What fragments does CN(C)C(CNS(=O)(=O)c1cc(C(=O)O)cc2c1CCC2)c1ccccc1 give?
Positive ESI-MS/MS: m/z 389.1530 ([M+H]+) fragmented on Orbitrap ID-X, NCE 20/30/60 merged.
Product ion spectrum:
    46.0651:33
    91.0543:25
    105.0699:15
    115.0543:100
    117.0700:71
    118.0651:17
    119.0729:45
    133.0650:20
    134.0599:9
    143.0494:14
    161.0600:17
    179.0705:81
    189.0661:14
    225.0220:23
    344.0951:49
    389.1526:43
